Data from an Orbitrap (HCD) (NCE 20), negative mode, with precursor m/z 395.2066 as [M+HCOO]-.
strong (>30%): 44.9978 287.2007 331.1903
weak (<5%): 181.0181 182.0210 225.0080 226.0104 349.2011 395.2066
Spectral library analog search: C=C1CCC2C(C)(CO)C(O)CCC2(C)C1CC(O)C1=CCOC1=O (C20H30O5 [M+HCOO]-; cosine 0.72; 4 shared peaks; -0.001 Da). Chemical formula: C20H30O5. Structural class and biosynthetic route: Terpenoids > Diterpenoids. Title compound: Andrographolide. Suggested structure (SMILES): C=C1CCC2C(C)(CO)C(O)CCC2(C)C1CC=C1C(=O)OCC1O.
